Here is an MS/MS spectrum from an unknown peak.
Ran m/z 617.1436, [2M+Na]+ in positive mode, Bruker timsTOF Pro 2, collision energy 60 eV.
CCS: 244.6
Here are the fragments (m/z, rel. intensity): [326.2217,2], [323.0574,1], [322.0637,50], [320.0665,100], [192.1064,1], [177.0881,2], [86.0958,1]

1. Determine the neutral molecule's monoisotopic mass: 297.0768
2. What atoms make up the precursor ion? C28H32Cl2N2NaO8+
3. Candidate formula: C14H16ClNO4
4. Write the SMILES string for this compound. COC(=O)C1C2CCC(C2)C1NC(=O)c1ccc(Cl)o1
